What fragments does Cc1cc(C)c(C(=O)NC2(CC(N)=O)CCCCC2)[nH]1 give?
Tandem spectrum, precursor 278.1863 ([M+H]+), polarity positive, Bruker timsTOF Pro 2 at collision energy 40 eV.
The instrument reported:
**Major** 98.0968 [C6H12N+], 122.0603 [C7H8NO+], 140.1078 [C8H14NO+]
**Moderate** 81.0698 [C6H9+], 94.0655 [C6H8N+], 95.0855 [C7H11+], 123.0801 [C8H11O+], 157.1314
**Minor** 67.0545 [C5H7+]
Collision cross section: 164.6
